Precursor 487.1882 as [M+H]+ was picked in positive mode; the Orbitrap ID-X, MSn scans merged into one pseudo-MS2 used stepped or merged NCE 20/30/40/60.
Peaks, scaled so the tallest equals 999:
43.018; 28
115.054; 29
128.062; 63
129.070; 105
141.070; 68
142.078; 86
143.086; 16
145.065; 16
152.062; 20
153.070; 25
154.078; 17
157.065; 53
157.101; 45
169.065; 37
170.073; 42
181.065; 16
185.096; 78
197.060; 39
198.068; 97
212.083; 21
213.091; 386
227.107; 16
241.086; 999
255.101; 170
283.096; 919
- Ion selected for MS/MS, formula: C28H27N2O6+
- Predicted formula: C28H26N2O6
- How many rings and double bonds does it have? 17
- What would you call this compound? EiM07-28450
- Any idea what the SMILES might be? Cc1oc2cc3oc(=O)c(CCC(=O)NC(Cc4c[nH]c5ccccc45)C(=O)O)c(C)c3cc2c1C
